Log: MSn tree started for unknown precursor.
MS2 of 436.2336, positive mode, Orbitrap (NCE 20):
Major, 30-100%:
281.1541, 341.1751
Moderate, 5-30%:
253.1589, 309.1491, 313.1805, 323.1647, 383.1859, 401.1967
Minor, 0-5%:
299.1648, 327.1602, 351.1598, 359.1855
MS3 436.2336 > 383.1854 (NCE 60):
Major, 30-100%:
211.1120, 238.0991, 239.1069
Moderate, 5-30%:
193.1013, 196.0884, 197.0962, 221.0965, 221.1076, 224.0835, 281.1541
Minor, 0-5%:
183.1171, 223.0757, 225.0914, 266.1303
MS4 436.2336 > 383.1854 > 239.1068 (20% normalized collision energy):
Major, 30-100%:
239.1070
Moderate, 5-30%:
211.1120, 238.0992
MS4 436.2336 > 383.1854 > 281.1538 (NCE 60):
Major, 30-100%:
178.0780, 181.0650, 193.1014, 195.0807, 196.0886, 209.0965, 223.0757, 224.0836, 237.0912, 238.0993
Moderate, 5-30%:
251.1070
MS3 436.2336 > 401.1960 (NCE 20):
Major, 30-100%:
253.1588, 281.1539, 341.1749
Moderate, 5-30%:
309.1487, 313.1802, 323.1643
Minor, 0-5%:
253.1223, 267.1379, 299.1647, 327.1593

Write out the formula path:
C23H34NO7+ -(H7NO2)-> C23H27O5+ -(C7H12O3)-> C16H15O2+
C23H34NO7+ -(H7NO2)-> C23H27O5+ -(C4H6O3)-> C19H21O2+
C23H34NO7+ -(H5NO)-> C23H29O6+
What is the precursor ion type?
[M+NH4]+
State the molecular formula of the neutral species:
C23H30O7
Enter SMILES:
COC(=O)C1(C)CCC(=O)C2(C)c3c(O)cc(C(C)C)cc3C(O)C(OC(C)=O)C12
